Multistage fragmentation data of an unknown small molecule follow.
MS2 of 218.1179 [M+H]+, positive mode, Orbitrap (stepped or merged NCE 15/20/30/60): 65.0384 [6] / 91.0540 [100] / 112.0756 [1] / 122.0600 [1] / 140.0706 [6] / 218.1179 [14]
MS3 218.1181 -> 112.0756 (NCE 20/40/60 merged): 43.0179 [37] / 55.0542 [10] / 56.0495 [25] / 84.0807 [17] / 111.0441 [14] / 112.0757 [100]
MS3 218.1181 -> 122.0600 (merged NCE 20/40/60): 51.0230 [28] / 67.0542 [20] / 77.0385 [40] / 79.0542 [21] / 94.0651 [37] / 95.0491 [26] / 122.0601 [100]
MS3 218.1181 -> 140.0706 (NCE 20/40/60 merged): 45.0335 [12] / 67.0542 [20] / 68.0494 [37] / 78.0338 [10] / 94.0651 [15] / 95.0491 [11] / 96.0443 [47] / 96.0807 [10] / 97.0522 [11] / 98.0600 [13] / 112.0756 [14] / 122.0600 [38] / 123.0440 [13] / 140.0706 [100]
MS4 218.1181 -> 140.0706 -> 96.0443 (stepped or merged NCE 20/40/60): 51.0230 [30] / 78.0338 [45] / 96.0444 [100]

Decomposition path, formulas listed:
C13H16NO2+ -(C7H6O)-> C6H10NO+
C13H16NO2+ -(C6H8O)-> C7H8NO+
C13H16NO2+ -(C6H6)-> C7H10NO2+ -(C2H4O)-> C5H6NO+
Q: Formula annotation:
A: C13H15NO2
Q: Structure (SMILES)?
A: CC(=O)C1CCC(=O)N1Cc1ccccc1
Q: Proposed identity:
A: 5-acetyl-1-benzylpyrrolidin-2-one
